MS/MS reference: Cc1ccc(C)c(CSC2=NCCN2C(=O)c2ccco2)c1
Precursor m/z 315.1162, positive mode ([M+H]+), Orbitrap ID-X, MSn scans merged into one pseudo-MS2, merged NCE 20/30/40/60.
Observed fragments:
65.0385(18%) 77.0385(10%) 78.0463(8%) 91.0541(44%) 95.0490(10%) 104.0619(10%) 119.0855(100%) 315.1166(10%)
